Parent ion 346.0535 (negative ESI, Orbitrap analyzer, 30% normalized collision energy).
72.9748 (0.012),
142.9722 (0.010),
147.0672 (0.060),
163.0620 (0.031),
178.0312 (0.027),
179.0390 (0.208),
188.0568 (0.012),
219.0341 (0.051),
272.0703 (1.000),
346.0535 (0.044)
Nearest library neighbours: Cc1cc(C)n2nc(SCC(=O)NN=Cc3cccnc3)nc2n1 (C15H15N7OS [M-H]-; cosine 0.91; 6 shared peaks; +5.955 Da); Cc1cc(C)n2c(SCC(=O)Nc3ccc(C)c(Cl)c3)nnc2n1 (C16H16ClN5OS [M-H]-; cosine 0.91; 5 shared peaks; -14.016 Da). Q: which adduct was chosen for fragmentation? [M-H]-. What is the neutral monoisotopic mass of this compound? 347.0608. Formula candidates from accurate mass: C15H14ClN5OS (+0.1 ppm), C21H6FN5 (+0.2 ppm), C12H17N3O5S2 (-0.5 ppm), C9H15F2N3O7S (+2.6 ppm); 47 CHNOPSFCl formulas within 5 ppm. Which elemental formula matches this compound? C15H14ClN5OS. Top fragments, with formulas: 219.0341 C9H7N4OS-; 179.0390 C7H7N4S-; 147.0672 C7H7N4-. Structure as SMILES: Cc1cc(C)n2nc(SCC(=O)Nc3ccc(Cl)cc3)nc2n1.
